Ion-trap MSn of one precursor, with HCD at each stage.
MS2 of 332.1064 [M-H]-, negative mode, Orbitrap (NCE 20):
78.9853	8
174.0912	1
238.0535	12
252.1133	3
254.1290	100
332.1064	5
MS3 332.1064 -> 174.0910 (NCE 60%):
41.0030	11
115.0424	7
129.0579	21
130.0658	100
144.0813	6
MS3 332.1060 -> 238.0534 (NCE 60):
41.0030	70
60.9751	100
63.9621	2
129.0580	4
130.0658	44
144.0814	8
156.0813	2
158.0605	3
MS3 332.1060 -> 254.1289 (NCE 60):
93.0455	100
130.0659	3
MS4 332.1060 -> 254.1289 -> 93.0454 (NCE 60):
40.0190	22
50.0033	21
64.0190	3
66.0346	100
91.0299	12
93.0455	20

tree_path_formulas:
C16H18N3O3S- -(C5H6N2)-> C11H12NO3S-
C16H18N3O3S- -(CH2O2S)-> C15H16N3O- -(C10H11NO)-> C5H5N2-
Formula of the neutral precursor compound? C16H19N3O3S. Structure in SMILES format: Cc1ccc(C)c(N(CC(=O)Nc2cccnc2)S(C)(=O)=O)c1.
